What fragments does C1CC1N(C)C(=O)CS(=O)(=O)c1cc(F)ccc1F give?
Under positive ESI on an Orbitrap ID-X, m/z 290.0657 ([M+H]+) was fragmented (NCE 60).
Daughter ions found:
[44.0493,8] C2H6N+|[56.0492,5] C3H6N+|[57.0570,21] C3H7N+|[70.0648,4] C4H8N+|[72.0804,100] C4H10N+|[98.0597,7] C5H8NO+|[111.0237,4]|[112.0753,2] C6H10NO+|[131.0299,9]|[141.0255,26]
[176.9813,2] C6H3F2O2S+
